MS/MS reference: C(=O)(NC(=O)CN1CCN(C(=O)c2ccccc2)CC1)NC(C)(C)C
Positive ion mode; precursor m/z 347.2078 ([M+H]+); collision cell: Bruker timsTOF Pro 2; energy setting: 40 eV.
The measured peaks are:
> 30 %:
105.034 [C7H5O+]
5–30 %:
77.039 [C6H5+],203.118 [C12H15N2O+]
≤ 5 %:
148.075 [C9H10NO+]
